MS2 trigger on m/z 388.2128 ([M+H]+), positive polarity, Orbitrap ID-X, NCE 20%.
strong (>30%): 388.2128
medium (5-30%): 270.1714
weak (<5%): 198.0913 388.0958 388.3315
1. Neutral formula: C23H25N5O
2. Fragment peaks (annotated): 270.1714 C15H20N5+
3. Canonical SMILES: Cc1ccc(Nc2ccc(N3CCN(C(=O)Cc4ccccc4)CC3)nn2)cc1
